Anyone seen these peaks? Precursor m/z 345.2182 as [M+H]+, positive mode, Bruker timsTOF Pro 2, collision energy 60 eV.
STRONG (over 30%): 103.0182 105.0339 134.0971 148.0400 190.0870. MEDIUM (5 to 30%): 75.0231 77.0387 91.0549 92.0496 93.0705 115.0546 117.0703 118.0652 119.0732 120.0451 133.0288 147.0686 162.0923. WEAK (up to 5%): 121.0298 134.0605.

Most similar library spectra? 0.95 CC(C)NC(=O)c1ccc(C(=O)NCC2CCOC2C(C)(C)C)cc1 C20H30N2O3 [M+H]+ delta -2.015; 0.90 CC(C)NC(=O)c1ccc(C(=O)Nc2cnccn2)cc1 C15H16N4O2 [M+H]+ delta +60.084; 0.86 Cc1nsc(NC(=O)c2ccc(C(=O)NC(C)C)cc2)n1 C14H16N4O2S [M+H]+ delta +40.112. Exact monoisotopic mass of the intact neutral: 344.2100. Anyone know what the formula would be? C20H28N2O3. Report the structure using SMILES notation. CC(C)NC(=O)c1ccc(C(=O)N2CCC(OCC3CC3)CC2)cc1.
